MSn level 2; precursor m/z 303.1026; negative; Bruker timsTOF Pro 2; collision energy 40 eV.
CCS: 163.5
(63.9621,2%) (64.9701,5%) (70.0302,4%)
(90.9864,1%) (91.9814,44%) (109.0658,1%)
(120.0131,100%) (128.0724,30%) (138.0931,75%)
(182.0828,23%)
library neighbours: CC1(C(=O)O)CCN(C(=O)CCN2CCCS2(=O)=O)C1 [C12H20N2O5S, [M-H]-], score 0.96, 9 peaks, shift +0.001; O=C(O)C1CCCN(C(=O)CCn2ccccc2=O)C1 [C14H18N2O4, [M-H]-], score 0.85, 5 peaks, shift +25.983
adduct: [M-H]-
candidate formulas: C7H19Cl2FN8 (+1.6 ppm), C12H20N2O5S (+1.9 ppm), C14H18F2O5 (-7.7 ppm); 52 CHNOPSFCl formulas within 10 ppm
formula: C12H20N2O5S
fragments: 182.0828 C9H12NO3-, 138.0931 C8H12NO-, 128.0724 C6H10NO2-, 120.0131 C3H6NO2S-, 91.9814 CH2NO2S-
smiles: O=C(O)C1CCCN(C(=O)CCN2CCCS2(=O)=O)C1
